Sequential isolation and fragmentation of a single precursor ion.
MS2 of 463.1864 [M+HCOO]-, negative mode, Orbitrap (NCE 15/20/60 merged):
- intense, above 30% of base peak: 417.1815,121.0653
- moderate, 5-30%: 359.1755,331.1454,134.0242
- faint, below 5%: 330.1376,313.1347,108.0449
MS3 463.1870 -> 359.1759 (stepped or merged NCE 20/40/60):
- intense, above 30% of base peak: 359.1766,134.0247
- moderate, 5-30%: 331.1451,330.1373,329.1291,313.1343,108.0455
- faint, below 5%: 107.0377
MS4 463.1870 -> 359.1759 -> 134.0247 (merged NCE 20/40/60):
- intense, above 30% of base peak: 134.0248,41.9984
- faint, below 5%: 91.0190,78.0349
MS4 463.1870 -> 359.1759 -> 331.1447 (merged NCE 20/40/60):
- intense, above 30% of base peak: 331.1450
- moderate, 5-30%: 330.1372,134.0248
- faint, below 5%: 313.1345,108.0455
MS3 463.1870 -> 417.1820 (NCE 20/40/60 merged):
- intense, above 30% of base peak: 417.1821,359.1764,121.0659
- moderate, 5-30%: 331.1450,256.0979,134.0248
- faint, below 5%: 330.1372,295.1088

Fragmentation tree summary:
C26H27N2O6- -(C3H4O4)-> C23H23N2O2- -(C16H19N)-> C7H4NO2-
C26H27N2O6- -(C3H4O4)-> C23H23N2O2- -(C2H4)-> C21H19N2O2-
C26H27N2O6- -(CH2O2)-> C25H25N2O4-
Elemental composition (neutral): C25H26N2O4. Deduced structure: CCOc1ccccc1NC(=O)c1cccc(NC(=O)COc2c(C)cccc2C)c1.
